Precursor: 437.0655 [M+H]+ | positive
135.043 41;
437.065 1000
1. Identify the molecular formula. C19H20N2O4S3
2. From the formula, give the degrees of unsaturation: 11
3. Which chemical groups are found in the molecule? sulfonamide, benzene ring, thiophene, thiazole
4. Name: N-[(2H-1,3-BENZODIOXOL-5-YL)METHYL]-4-(4-TERT-BUTYL-1,3-THIAZOL-2-YL)THIOPHENE-2-SULFONAMIDE
5. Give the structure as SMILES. CC(C)(C)c1csc(-c2csc(S(=O)(=O)NCc3ccc4c(c3)OCO4)c2)n1
6. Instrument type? Orbitrap ID-X
7. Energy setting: 20% (normalized)
